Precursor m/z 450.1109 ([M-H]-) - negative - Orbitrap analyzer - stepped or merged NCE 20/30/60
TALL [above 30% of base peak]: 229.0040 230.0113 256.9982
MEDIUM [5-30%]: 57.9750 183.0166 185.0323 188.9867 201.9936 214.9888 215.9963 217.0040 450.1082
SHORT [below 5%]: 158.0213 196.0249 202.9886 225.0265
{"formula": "C21H20F3N3O3S", "smiles": "COc1cc2c(cc1OC)CN(C(=O)CSc1nc(C)cc(C(F)(F)F)c1C#N)CC2"}
